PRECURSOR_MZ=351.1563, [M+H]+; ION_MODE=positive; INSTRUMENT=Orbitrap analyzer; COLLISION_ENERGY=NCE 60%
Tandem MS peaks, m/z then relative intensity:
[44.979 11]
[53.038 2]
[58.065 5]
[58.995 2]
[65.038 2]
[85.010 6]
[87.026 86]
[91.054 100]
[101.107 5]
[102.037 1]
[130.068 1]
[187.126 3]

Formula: C18H26N2OS2
Smiles: O=C(CSCc1ccccc1)N1CCCN(C2CCSC2)CC1
